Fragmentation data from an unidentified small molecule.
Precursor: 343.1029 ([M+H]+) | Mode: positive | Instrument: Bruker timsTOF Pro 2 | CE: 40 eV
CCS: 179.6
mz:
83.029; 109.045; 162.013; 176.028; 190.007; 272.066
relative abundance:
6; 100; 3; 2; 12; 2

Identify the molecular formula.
C17H15FN4OS
Compound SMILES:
CCN(Cc1cccc(F)c1)C(=O)c1csc(-c2cnccn2)n1
Name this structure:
N-ethyl-N-[(3-fluorophenyl)methyl]-2-(pyrazin-2-yl)-1,3-thiazole-4-carboxamide
